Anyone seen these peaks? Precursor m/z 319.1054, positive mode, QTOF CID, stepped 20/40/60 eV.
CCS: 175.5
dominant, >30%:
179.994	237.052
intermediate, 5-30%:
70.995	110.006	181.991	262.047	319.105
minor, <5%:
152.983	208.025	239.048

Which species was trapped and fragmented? [M+H]+. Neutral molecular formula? C15H18N4S2. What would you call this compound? [1-(4-methyl-1H-pyrazol-1-yl)propan-2-yl]({[2-(thiophen-2-yl)-1,3-thiazol-4-yl]methyl})amine. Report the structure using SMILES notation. Cc1cnn(CC(C)NCc2csc(-c3cccs3)n2)c1.
